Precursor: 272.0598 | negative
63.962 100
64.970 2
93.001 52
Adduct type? [M-H]-. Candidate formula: C11H15NO5S. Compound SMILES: O=S(=O)(CC)NC(C(=O)O)c1cccc(OC)c1. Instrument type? Orbitrap ID-X, MSn scans merged into one pseudo-MS2. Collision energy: stepped or merged NCE 15/20/40/60.
